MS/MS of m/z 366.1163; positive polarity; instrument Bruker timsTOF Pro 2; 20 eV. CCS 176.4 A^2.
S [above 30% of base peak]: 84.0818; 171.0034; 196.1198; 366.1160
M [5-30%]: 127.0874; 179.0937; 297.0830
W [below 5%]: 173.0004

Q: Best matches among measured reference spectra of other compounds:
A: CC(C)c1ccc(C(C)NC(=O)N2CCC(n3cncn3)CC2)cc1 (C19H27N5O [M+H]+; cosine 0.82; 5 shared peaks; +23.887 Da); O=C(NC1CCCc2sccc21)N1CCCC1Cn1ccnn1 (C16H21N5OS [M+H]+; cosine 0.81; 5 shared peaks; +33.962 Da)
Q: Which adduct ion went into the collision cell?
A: [M+H]+
Q: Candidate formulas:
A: C16H20ClN5OS (+3.6 ppm), C13H16ClN9O2 (-6.9 ppm), C15H24ClNO5S (+7.3 ppm), C10H25Cl2N5O3S (+9.6 ppm); 104 CHNOPSFCl formulas within 10 ppm
Q: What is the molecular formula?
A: C16H20ClN5OS
Q: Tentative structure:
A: O=C(NC1CCCc2sc(Cl)cc21)N1CCCC(n2cncn2)C1
